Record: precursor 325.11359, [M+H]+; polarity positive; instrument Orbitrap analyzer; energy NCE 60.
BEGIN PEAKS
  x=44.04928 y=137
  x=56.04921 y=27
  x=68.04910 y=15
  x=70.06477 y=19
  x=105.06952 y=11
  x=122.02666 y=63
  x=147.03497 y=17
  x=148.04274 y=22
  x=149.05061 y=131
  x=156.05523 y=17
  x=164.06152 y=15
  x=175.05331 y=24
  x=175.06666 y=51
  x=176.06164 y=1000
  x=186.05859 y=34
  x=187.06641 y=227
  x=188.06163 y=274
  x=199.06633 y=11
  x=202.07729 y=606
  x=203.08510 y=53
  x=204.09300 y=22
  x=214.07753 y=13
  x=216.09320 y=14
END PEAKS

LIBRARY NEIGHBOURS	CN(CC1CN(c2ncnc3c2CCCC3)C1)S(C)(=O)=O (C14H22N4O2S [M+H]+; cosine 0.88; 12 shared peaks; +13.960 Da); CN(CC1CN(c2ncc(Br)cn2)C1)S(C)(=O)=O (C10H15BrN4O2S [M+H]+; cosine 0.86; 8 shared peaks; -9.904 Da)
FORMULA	C14H17FN4O2S
SMILES	c1nc(N2CC(CN(C)S(C)(=O)=O)C2)c2ccc(F)cc2n1
